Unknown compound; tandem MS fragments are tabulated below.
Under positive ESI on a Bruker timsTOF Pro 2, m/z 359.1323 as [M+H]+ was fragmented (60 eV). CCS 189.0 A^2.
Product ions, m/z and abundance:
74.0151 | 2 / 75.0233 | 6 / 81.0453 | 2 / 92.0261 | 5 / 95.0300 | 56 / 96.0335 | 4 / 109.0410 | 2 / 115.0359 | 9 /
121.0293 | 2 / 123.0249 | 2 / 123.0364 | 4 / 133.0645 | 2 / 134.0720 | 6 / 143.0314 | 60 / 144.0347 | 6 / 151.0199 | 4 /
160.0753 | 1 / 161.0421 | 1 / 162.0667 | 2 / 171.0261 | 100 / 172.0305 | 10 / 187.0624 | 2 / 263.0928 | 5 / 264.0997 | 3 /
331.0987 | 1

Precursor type [M+H]+; M(neutral) = 359.1323 - 1.0073 = 358.1250 Da.
Accurate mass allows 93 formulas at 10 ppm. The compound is C18H16F2N4O2 (+2.5 ppm, 12 rings plus double bonds).
Given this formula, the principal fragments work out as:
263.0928 C15H11N4O+, loss of C3H6F2O
171.0261 C8H5F2O2+, loss of C10H12N4
143.0314 C7H5F2O+, loss of C11H12N4O
115.0359 C6H5F2+, loss of C12H12N4O2
75.0233 C6H3+, loss of C12H14F2N4O2
Bond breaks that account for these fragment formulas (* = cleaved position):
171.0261 *C(=O)c1cccc(OC(F)F)c1
143.0314 *c1cccc(OC(F)F)c1
75.0233 *c1cccc(*)c1
Formula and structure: C18H16F2N4O2; O=C(Nc1ccc2nnc(C3CCC3)n2c1)c1cccc(OC(F)F)c1
